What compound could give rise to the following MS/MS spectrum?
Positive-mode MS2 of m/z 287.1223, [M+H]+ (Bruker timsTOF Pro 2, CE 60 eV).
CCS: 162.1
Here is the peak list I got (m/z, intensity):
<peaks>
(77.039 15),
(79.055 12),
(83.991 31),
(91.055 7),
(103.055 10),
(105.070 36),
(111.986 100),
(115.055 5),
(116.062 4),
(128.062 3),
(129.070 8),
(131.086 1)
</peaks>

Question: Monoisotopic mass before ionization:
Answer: 286.1140
Question: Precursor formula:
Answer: C16H19N2OS+
Question: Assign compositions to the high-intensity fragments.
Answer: 129.070 C10H9+, 111.986 C4H2NOS+, 105.070 C8H9+, 103.055 C8H7+, 91.055 C7H7+, 83.991 C3H2NS+, 79.055 C6H7+, 77.039 C6H5+
Question: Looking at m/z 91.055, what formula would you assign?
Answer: C7H7+
Question: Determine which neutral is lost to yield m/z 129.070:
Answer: C6H10N2OS
Question: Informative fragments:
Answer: 91.055 = benzyl/tropylium, 77.039 = phenyl
Question: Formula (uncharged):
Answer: C16H18N2OS
Question: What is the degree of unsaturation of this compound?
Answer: 9
Question: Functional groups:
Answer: amide, benzene ring, pyrrolidine, thiazole
Question: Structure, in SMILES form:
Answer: Cc1ccc(CC2CCCN2C(=O)c2cscn2)cc1
Question: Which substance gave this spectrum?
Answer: 4-{2-[(4-methylphenyl)methyl]pyrrolidine-1-carbonyl}-1,3-thiazole
